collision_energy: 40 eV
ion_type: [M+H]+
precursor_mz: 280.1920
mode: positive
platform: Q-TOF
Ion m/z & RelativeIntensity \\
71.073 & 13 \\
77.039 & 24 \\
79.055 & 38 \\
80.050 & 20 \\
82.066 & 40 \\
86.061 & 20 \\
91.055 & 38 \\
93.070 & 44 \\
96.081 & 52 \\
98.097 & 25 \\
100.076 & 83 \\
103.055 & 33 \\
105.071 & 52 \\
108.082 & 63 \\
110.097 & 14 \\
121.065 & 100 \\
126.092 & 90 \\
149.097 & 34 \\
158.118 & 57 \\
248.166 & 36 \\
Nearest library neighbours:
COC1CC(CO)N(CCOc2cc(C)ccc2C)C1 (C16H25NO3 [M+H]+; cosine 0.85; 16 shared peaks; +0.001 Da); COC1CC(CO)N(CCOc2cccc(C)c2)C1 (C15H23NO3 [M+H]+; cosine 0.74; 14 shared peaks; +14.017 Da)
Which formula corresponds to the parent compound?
C16H25NO3
What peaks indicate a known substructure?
91.055 = benzyl/tropylium
Total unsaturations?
5
Annotation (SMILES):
CCc1cccc(OCCN2CC(OC)CC2CO)c1
